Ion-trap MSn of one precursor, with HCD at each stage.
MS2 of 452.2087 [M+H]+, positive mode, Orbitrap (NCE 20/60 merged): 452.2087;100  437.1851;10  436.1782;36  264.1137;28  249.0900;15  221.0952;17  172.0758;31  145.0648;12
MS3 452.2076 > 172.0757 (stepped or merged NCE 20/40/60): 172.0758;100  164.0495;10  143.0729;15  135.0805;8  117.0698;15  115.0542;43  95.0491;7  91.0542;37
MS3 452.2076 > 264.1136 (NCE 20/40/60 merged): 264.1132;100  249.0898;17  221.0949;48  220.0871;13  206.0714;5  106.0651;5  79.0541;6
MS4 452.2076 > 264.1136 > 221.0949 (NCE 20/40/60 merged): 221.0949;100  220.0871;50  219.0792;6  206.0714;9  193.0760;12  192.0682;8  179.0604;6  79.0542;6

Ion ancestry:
C27H26N5O2+ -(C16H16N4O)-> C11H10NO+
C27H26N5O2+ -(C11H12N2O)-> C16H14N3O+
Question: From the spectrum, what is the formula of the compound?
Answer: C27H25N5O2
Question: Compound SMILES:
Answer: COc1ccc2c(Nc3cc(NC(=O)c4cccc(C(C)(C)C#N)c4)ccc3C)ncnc2c1
